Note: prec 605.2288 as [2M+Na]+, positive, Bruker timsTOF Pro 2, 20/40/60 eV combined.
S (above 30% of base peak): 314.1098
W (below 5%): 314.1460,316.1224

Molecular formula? C12H16F3N3O2
